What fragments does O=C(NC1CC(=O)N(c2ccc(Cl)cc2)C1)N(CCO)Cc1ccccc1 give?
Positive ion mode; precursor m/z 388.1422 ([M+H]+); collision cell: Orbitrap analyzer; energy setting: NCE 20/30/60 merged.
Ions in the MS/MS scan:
62.0597 [3]; 74.0960 [3]; 91.0538 [100]; 108.0802 [10]; 130.0645 [4]; 131.0723 [3]
138.0102 [4]; 152.0253 [3]; 152.1065 [31]; 166.0414 [6]; 194.0363 [35]; 195.1123 [18]
211.0629 [17]; 284.0837 [9]; 388.1419 [11]
